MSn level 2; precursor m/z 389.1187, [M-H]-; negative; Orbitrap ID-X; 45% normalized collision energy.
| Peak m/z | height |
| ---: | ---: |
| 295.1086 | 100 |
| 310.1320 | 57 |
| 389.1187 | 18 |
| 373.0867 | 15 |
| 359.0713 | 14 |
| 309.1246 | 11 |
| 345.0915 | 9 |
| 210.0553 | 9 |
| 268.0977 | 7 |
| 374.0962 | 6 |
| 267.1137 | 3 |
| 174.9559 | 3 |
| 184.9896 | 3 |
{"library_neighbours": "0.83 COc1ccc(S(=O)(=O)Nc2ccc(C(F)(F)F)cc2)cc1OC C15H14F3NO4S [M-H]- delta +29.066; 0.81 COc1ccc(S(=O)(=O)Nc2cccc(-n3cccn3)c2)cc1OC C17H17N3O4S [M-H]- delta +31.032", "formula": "C19H22N2O5S", "groups": "lactam; methoxy; aniline nitrogen; sulfonamide; benzene ring", "smiles": "S(=O)(=O)(Nc1ccc(N2CCCC2=O)c(C)c1)c1ccc(OC)c(OC)c1"}
